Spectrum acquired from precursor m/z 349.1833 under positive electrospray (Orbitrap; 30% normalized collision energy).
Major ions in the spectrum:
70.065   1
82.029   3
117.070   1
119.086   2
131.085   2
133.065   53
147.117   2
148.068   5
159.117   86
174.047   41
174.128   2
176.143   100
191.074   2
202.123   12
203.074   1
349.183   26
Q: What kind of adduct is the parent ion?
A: [M+H]+
Q: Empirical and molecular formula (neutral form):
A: C18H22F2N4O
Q: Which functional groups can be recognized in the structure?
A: urea, benzene ring, pyrrolidine, pyrazole
Q: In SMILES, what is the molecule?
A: Cc1cc(C)cc(C2CCN(C(=O)Nc3cnn(CC(F)F)c3)C2)c1
